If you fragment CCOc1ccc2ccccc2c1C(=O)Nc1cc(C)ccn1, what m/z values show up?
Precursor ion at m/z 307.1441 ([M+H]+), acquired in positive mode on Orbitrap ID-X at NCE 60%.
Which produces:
m/z, norm. int.
115.0539, 10
143.0488, 16
171.0438, 100
181.0646, 10
199.0751, 4
